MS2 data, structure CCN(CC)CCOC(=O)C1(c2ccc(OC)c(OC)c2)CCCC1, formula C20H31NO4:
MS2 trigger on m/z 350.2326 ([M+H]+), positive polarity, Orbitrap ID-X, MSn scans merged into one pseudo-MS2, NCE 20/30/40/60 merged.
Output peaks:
44.0495   13% = C2H6N+ | 67.0541   14% = C5H7+ | 72.0807   9% = C4H10N+ | 79.0541   4% = C6H7+ | 91.0541   11% = C7H7+ | 93.0698   4% = C7H9+ | 100.1120   27% = C6H14N+ | 103.0541   5% = C8H7+ | 105.0334   5% = C7H5O+ | 107.0490   21% = C7H7O+ | 108.0569   7% = C7H8O+ | 121.0647   6% = C8H9O+ | 135.0440   6% = C8H7O2+ | 136.0519   6% = C8H8O2+ | 149.0596   6% = C9H9O2+ | 151.0753   100% = C9H11O2+ | 164.0832   13% = C10H12O2+ | 205.1223   62% = C13H17O2+ | 277.1436   5% = C16H21O4+ | 350.2322   46% = C20H32NO4+
